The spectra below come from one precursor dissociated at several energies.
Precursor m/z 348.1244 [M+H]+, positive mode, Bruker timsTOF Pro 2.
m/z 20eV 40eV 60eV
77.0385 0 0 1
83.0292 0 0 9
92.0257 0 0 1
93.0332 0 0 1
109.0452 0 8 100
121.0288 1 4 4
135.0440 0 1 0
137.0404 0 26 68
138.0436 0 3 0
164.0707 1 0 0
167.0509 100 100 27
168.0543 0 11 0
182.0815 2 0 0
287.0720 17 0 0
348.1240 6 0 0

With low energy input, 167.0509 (C9H8FO2+) is the prominent product ion; with high energy input, 109.0452 (C7H6F+) is.
Fragment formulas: 287.0720 C16H12FO4+, 167.0509 C9H8FO2+, 137.0404 C8H6FO+, 109.0452 C7H6F+. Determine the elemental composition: C18H18FNO5. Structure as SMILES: COC(=O)c1cc(F)ccc1COc1ccc(C(=O)NCCO)cc1. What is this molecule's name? methyl 5-fluoro-2-({4-[(2-hydroxyethyl)carbamoyl]phenoxy}methyl)benzoate.
